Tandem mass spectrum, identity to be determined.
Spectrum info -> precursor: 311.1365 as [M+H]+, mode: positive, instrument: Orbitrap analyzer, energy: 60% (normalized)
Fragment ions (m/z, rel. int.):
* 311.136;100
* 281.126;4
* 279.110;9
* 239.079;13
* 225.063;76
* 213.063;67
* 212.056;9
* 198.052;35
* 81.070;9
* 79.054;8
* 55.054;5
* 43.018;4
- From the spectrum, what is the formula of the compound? C16H17F3N2O
- Groups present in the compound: alcohol, aniline nitrogen, benzene ring, pyridine, piperidine, trifluoromethyl
- SMILES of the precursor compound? c12ccc(C(F)(F)F)cc1nccc2N1CCCC(CO)C1
